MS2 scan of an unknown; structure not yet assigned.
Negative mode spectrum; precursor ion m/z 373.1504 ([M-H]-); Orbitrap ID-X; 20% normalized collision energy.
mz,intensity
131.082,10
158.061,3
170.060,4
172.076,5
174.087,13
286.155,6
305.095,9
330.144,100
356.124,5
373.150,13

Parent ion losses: H3N (ammonia) to 356.124; CHNO (isocyanic acid) to 330.144. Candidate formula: C18H22N4O5. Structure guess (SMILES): CC(=O)c1cn(CC(=O)NC(CCCNC(N)=O)C(=O)O)c2ccccc12.
